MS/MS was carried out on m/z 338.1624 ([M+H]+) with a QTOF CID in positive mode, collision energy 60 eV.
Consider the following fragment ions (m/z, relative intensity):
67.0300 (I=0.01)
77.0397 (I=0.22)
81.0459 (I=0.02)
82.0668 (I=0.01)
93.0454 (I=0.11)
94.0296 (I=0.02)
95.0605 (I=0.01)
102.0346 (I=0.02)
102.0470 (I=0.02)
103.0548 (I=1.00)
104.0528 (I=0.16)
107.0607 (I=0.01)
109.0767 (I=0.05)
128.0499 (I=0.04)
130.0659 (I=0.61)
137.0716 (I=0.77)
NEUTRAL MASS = 337.1539
PRECURSOR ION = C18H20N5O2+
FRAGMENTS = 130.0659 C9H8N+, 128.0499 C9H6N+, 103.0548 C8H7+, 77.0397 C6H5+
DIAGNOSTIC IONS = 77.0397 = phenyl
FORMULA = C18H19N5O2
RDBE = 12
GROUPS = amide; aniline nitrogen; nitrile; benzene ring; morpholine; pyrimidine
SMILES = C(=O)(NC(C)c1ccc(C#N)cc1)c1cc(N2CCOCC2)ncn1
NAME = N-[1-(4-cyanophenyl)ethyl]-6-(morpholin-4-yl)pyrimidine-4-carboxamide
